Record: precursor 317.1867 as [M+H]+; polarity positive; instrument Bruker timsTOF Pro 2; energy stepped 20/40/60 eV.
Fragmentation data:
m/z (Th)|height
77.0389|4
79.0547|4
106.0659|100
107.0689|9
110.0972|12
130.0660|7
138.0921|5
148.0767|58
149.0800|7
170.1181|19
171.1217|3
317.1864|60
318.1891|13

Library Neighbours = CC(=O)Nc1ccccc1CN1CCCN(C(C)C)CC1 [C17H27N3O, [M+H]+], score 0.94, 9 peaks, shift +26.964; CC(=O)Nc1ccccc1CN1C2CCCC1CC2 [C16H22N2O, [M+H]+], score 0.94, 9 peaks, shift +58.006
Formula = C18H24N2O3
Rdbe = 8
Smiles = COC(=O)C12CCCC1CN(Cc1ccccc1NC(C)=O)C2
